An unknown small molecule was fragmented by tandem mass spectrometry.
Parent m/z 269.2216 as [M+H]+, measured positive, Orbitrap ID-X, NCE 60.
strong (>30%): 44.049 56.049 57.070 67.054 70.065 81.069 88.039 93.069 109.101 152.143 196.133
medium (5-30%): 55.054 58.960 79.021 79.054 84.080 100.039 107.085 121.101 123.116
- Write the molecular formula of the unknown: C15H28N2O2
- Best-matching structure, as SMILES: CC(C)(C)OC(=O)N1CCC2(CCCCC2N)CC1
